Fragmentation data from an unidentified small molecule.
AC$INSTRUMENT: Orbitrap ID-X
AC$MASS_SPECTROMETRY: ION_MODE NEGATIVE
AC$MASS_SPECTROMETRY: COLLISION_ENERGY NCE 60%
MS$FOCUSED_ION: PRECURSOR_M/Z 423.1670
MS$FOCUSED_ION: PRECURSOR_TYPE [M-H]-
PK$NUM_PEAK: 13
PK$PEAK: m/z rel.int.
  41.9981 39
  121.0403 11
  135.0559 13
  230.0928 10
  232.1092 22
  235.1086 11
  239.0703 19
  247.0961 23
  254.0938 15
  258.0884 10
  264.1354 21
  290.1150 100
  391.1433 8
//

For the [M-H]- case the neutral comes to 423.1670 + 1.0073 = 424.1743 Da.
Neutral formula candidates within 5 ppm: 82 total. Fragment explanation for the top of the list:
C12H22F2N10O5 0.0 ppm, 97%
C20H26F2N4O2S -0.4 ppm, 97%
C22H24N4O5 -0.9 ppm, 97%
C13H26FN8O5P -1.2 ppm, 94%
C14H26ClFN8O4 -1.6 ppm, 97%
Coverage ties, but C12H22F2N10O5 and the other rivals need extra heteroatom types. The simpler C22H24N4O5 is right (-0.9 ppm; RDBE 13).
Which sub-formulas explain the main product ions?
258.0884 C13H12N3O3-, loss of C9H11NO2
254.0938 C14H12N3O2-, loss of C8H11NO3
41.9981 CNO-, loss of C21H23N3O4; cyanate
Fragments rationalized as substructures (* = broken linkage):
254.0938 *c1cn(C)c2c(=O)n(Cc3ccccc3)c(=O)[nH]c12
This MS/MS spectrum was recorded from COC(=O)C1CCN(C(=O)c2cn(C)c3c(=O)n(Cc4ccccc4)c(=O)[nH]c23)CC1, which has the formula C22H24N4O5.
